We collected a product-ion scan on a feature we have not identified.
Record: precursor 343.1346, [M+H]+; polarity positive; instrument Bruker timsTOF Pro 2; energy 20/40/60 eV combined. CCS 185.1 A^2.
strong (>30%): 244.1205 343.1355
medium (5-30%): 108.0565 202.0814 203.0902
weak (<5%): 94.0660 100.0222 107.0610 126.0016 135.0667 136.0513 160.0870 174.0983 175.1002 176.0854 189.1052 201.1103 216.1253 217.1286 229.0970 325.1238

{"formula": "C16H18N6OS", "smiles": "Cc1cc(C(=O)Nc2c(-c3cnn(C)c3)nc3n2CCCC3)ns1"}
